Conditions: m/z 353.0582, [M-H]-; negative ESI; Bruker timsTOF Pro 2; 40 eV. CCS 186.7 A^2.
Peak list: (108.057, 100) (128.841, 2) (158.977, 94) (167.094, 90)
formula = C15H16Cl2N4O2
fragments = 167.094 C7H11N4O-, 158.977 C7H5Cl2-, 108.057 C5H6N3-
smiles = Clc1cccc(Cl)c1CC(=O)NCC1CCC(c2ncn[nH]2)O1
